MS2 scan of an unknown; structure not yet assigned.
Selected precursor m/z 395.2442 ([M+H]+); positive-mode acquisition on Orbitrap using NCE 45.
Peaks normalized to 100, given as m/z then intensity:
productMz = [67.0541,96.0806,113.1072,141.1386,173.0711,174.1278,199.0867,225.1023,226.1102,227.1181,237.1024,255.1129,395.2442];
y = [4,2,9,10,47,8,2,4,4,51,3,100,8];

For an [M+H]+ ion, the uncharged species has mass 395.2442 - 1.0073 = 394.2369 Da.
Candidates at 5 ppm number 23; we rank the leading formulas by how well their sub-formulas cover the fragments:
C23H30N4O2 +0.1 ppm, 100%
C14H32FN8O2P -0.2 ppm, 92%
C13H28F2N10O2 +1.1 ppm, 75%
Assigned: C23H30N4O2; ppm error +0.1; rings + double bonds 11.
Identify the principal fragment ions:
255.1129 C15H15N2O2+, loss of C8H16N2
227.1181 C14H15N2O+, loss of C9H16N2O
225.1023 C14H13N2O+, loss of C9H18N2O
173.0711 C10H9N2O+, loss of C13H22N2O
141.1386 C8H17N2+, loss of C15H14N2O2
113.1072 C6H13N2+, loss of C17H18N2O2
67.0541 C5H7+, loss of C18H24N4O2
Substructures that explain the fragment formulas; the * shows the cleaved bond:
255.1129 *C(=O)C1CCN(c2ccc3cccc(O)c3n2)CC1
227.1181 *C1CCN(c2ccc3cccc(O)c3n2)CC1
225.1023 *C1CCN(c2ccc3cccc(O)c3n2)CC1
141.1386 *N1CCC(N2CCCC2)C1
Structure: O=C(C1CCN(c2ccc3cccc(O)c3n2)CC1)N1CCC(N2CCCC2)C1 (C23H30N4O2).
